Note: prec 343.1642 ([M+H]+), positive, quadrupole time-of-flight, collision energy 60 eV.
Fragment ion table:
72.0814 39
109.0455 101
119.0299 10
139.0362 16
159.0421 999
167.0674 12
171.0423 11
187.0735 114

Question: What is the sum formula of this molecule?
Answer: C17H21F3N2O2
Question: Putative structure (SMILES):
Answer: CC(C)(C(=O)NCC(=O)N1CCCC1)c1cccc(C(F)(F)F)c1
